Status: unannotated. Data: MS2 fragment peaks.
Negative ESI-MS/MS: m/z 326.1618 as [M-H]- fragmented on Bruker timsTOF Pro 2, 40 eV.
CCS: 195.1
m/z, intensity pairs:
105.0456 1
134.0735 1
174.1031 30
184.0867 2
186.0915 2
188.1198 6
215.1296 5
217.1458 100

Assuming [M-H]-, subtracting the adduct gives 326.1618 + 1.0073 = 327.1691 Da for the neutral.
27 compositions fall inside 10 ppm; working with C17H21N5O2 (-1.4 ppm; RDBE 10).
Peak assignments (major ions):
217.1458 C12H17N4-, loss of C5H3NO2
215.1296 C12H15N4-, loss of C5H5NO2
188.1198 C11H14N3-, loss of C6H6N2O2
174.1031 C10H12N3-, loss of C7H8N2O2
Here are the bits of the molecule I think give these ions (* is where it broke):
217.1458 *N1CC(c2nc(C3CC3)n[nH]2)C(C2CC2)C1
215.1296 *N1CC(c2nc(C3CC3)n[nH]2)C(C2CC2)C1
174.1031 *C(c1nc(C2CC2)n[nH]1)C(*)C1CC1
Identity: 3-cyclopropyl-5-[(3R,4R)-4-cyclopropyl-1-(5-methyl-1,3-oxazole-4-carbonyl)pyrrolidin-3-yl]-1H-1,2,4-triazole, C17H21N5O2, structure Cc1ocnc1C(=O)N1CC(c2nc(C3CC3)n[nH]2)C(C2CC2)C1.
